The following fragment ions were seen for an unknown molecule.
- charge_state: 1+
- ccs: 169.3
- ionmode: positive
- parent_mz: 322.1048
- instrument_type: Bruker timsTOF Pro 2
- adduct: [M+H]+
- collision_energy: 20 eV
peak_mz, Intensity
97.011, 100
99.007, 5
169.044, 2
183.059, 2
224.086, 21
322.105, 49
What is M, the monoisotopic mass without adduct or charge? 321.0970. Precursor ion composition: C15H20N3OS2+. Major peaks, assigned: 224.086 C10H14N3OS+, 97.011 C5H5S+. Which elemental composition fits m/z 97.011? C5H5S+. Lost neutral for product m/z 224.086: C5H6S. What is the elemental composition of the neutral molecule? C15H19N3OS2. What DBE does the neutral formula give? 8. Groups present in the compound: amide, tertiary amine, thiophene, thiazole. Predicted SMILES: C(c1cccs1)N1CCCN(C(=O)c2csc(C)n2)CC1.
